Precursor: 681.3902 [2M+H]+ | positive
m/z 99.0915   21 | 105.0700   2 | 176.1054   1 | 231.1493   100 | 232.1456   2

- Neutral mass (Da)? 340.1899
- Predicted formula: C19H24N4O2
- Formula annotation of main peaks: 231.1493 C14H19N2O+, 99.0915 C5H11N2+
- Structure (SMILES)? Cc1ccccc1CC(=O)N1CCN(Cc2nc(C3CC3)no2)CC1
- Which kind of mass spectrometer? Bruker timsTOF Pro 2
- Which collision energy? 60 eV
- CCS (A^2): 259.3
